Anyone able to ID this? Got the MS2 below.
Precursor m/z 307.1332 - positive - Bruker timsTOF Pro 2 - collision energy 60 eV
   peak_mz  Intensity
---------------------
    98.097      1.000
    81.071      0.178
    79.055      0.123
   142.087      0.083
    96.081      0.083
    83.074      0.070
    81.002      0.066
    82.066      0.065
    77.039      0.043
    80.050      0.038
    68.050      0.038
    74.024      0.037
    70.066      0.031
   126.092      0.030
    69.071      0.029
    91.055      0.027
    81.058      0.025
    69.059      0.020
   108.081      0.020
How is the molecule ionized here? [M+H]+. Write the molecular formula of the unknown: C12H22N2O5S. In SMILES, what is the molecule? CC1CCN(C(=O)NCC(C)S(C)(=O)=O)CC1C(=O)O. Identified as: 1-[(2-methanesulfonylpropyl)carbamoyl]-4-methylpiperidine-3-carboxylic acid.
